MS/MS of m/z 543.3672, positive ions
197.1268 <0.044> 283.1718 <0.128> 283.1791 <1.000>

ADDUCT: [2M+Na]+
FORMULA: C16H24N2O
INSTRUMENT: Bruker timsTOF Pro 2
COLLISION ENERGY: 40 eV
CCS: 237.8
